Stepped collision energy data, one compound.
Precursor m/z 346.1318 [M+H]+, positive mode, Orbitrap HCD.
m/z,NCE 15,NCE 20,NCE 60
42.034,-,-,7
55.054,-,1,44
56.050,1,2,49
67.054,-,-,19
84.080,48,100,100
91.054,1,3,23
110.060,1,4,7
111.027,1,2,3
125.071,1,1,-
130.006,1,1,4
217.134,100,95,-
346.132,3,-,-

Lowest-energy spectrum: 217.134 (C13H17N2O+) on top. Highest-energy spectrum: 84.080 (C5H10N+) on top.
FORMULA: C18H20ClN3O2
SMILES: O=C(NCc1ccccc1)N1CCC(Oc2ncccc2Cl)CC1
